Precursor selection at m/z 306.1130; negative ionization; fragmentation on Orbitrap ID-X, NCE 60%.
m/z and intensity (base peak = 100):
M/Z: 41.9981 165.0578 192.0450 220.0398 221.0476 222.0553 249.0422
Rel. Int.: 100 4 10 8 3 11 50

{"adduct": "[M-H]-", "neutral_mass": "307.1208", "precursor_ion": "C19H16NO3-", "fragments": "249.0422 C15H7NO3-, 222.0553 C14H8NO2-, 220.0398 C14H6NO2-, 192.0450 C13H6NO-, 165.0578 C12H7N-, 41.9981 CNO-", "diagnostic_ions": "41.9981 = cyanate", "formula": "C19H17NO3", "rdbe": "12", "class": "Phenanthraquinones", "groups": "amide, ketone, benzene ring", "smiles": "CC(C)(C)C(=O)Nc1ccc2c(c1)C(=O)C(=O)c1ccccc1-2"}
